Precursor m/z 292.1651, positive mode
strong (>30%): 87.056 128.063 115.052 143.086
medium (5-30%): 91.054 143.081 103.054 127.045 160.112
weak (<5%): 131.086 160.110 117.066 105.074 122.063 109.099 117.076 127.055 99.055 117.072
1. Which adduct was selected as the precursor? [M+H]+
2. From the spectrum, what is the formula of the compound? C15H21N3O3
3. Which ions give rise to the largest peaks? 160.112 C11H14N+, 143.086 C11H11+, 143.081 C6H11N2O2+, 131.086 C10H11+, 128.063 C10H8+, 103.054 C8H7+, 91.054 C7H7+, 87.056 C3H7N2O+
4. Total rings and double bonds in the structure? 7
5. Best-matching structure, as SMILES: c1ccccc1C1OCCC1CNC(=O)CNC(=O)CN
6. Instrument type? Bruker timsTOF Pro 2
7. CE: 40 eV
8. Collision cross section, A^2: 170.4
